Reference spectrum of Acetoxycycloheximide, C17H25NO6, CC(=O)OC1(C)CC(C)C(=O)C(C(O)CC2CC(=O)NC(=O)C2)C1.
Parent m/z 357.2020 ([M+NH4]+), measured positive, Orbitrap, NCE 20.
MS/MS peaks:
**s (>30%)** 125.096 [C8H13O+] 244.133 [C15H18NO2+] 262.144 [C15H20NO3+] 280.155 [C15H22NO4+]
**m (5-30%)** 185.096 [C13H13O+] 227.107 [C15H15O2+] 245.117 [C15H17O3+] 263.128 [C15H19O4+]
